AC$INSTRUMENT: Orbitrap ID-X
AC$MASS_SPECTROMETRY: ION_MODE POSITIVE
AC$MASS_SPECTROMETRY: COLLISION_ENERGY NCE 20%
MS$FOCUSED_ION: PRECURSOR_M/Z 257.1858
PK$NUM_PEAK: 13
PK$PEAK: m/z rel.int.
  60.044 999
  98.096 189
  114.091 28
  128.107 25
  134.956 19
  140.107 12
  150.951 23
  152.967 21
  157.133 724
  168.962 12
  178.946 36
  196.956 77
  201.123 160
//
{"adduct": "[M+H]+", "neutral_mass": "256.1787", "formula": "C13H24N2O3", "precursor_ion": "C13H25N2O3+", "neutral_losses": "C4H8 (butene) to 201.123, C5H8O2 (a Boc group, as isobutene + CO2) to 157.133", "smiles": "CC(C)(C)OC(=O)N1CCC2(CC1)CC(N)CO2"}
